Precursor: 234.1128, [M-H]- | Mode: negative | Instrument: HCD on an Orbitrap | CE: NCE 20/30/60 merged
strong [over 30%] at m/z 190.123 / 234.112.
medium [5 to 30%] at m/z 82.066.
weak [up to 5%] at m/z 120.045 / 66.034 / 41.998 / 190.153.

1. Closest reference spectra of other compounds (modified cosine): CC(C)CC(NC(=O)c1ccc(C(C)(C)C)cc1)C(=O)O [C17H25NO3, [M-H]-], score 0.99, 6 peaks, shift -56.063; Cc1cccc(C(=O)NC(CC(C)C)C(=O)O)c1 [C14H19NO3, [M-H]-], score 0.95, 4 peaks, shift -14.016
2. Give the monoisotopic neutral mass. 235.1208
3. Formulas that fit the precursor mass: C8H18ClN5O (+0.4 ppm), C7H18N5O2P (+1.1 ppm), C13H17NO3 (-3.3 ppm), C6H14FN7O2 (+3.3 ppm); 5 CHNOPSFCl formulas within 5 ppm
4. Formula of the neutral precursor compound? C13H17NO3
5. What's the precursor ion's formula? C13H16NO3-
6. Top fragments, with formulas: 190.123 C12H16NO-; 82.066 C5H8N-
7. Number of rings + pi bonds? 6
8. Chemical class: Carboxylic acids and derivatives / Amino acids, peptides, and analogues
9. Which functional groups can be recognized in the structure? carboxylic acid, amide, benzene ring
10. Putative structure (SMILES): CC(C)CC(NC(=O)c1ccccc1)C(=O)O
11. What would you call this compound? Benzoyl-dl-leucine
